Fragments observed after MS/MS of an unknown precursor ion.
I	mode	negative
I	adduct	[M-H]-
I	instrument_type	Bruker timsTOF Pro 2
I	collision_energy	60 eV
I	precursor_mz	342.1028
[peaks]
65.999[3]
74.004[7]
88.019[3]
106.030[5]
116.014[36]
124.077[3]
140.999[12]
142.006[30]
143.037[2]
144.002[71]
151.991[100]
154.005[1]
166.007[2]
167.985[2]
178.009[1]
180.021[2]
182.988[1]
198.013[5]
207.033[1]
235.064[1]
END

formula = C15H19ClFN3O3
smiles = CC(C(=O)Nc1cc(Cl)ccc1F)N1CCCC(O)(C(N)=O)C1
